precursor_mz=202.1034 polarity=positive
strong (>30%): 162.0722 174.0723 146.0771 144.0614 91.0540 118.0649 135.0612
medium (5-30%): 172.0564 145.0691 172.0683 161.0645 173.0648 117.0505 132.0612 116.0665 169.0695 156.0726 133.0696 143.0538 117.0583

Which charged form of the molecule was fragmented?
[M+H-2H2O]+
Neutral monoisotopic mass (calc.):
237.1172
Which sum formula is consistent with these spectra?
C11H16BNO4
What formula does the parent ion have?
C11H13BNO2+
Hallmark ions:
91.0540 = benzyl/tropylium
How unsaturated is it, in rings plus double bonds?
5
Structural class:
Benzenoids > Phenol ethers
Which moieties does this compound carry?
alcohol; primary amine; benzene ring
Predicted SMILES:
NCC1OB(O)c2c(OCCCO)cccc21
What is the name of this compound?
Epetraborole
MS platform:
Orbitrap ID-X
Collision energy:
NCE 60
